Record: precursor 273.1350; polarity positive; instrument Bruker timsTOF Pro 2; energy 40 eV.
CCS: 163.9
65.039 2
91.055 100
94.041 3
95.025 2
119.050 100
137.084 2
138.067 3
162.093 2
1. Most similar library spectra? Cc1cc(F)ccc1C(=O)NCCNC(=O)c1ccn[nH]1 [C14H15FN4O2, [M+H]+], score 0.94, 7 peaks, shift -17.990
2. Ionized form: [M+H]+
3. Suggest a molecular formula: C14H16N4O2
4. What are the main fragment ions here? 119.050 C8H7O+, 94.041 C4H4N3+, 91.055 C7H7+
5. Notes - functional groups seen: amide, benzene ring, pyrazole
6. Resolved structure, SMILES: Cc1ccccc1C(=O)NCCNC(=O)c1ccn[nH]1
